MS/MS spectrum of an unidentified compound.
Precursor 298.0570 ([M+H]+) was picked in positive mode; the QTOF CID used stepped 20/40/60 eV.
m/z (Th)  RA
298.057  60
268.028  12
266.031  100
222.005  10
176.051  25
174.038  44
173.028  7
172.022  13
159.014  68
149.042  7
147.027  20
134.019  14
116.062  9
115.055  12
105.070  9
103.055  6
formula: C13H15NO3S2
smiles: COCCS(=O)(=O)c1nc(-c2ccc(C)cc2)cs1
